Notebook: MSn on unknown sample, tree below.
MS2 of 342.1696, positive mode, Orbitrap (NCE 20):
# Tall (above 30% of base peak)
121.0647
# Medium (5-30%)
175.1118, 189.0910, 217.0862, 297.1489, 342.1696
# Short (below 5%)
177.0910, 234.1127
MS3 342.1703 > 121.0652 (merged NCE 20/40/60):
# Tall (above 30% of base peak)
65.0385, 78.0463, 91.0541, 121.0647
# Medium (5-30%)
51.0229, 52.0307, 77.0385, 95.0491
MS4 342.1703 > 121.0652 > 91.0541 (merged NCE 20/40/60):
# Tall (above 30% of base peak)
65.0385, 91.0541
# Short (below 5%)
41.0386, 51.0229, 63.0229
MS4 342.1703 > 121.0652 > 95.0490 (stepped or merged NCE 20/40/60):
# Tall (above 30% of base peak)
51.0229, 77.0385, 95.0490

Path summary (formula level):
C20H24NO4+ -(C12H15NO3)-> C8H9O+ -(CH2O)-> C7H7+
C20H24NO4+ -(C12H15NO3)-> C8H9O+ -(C2H2)-> C6H7O+
- Ionization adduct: [M+H]+
- Composition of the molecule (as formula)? C20H23NO4
- What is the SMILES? C(=O)(COc1cccc2c1OC(C)(C)C2)NCc1cccc(OC)c1
- Which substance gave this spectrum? 2-[(2,2-dimethyl-2,3-dihydro-1-benzofuran-7-yl)oxy]-N-[(3-methoxyphenyl)methyl]acetamide
